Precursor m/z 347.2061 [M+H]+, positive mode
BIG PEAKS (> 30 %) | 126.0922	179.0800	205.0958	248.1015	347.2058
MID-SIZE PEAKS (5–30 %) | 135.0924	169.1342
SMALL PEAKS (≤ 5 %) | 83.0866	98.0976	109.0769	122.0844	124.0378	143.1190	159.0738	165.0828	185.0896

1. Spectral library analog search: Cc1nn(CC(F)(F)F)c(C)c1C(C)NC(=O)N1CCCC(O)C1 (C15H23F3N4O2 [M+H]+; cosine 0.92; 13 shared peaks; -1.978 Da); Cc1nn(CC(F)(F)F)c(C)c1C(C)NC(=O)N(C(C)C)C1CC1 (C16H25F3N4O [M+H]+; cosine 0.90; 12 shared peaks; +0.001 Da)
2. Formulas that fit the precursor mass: C11H23FN10O2 (-0.4 ppm), C16H25F3N4O (+2.2 ppm), C9H22F4N10 (+6.7 ppm), C13H26N6O5 (+6.8 ppm); 30 CHNOPSFCl formulas within 10 ppm
3. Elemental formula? C16H25F3N4O
4. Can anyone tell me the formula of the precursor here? C16H26F3N4O+
5. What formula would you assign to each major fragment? 205.0958 C9H12F3N2+; 179.0800 C7H10F3N2+; 126.0922 C7H12NO+
6. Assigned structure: Cc1nn(CC(F)(F)F)c(C)c1C(C)NC(=O)N1CCCCCC1
7. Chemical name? N-{1-[3,5-dimethyl-1-(2,2,2-trifluoroethyl)-1H-pyrazol-4-yl]ethyl}azepane-1-carboxamide
8. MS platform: Bruker timsTOF Pro 2
9. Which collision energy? 20/40/60 eV combined
10. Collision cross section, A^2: 182.0
